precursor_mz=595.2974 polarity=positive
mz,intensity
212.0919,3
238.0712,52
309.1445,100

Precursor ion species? [2M+Na]+. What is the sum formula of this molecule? C14H18N6O. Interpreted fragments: 309.1445 C14H18N6NaO+, 238.0712 C12H8N5O+, 212.0919 C9H11N5Na+. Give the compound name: 1-[1-(4,6-dimethylpyrimidin-2-yl)-1H-pyrazol-5-yl]-3-(2-methylcyclopropyl)urea. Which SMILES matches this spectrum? Cc1cc(C)nc(-n2nccc2NC(=O)NC2CC2C)n1. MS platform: Bruker timsTOF Pro 2. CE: 40 eV. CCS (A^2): 251.4.
